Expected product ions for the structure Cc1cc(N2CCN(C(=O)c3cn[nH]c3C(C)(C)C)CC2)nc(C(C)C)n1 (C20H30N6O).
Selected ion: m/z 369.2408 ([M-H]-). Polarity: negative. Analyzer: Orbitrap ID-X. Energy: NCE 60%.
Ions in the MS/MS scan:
150.1030:100[C8H12N3-] 123.0922:56[C7H11N2-] 219.1609:35[C12H19N4-] 164.1187:25[C9H14N3-] 369.2404:20[C20H29N6O-] 108.0324:15 176.0823:13[C9H10N3O-] 65.9980:11 123.0195:10 176.1187:9[C10H14N3-] 148.0511:7[C7H6N3O-] 135.0559:7[C7H7N2O-] 151.0870:6[C8H11N2O-] 190.0977:6[C10H12N3O-] 162.1032:6[C9H12N3-] 121.0402:6[C6H5N2O-] 353.2094:5[C19H25N6O-] 192.1135:5[C10H14N3O-] 136.0637:5 107.0610:5[C6H7N2-]
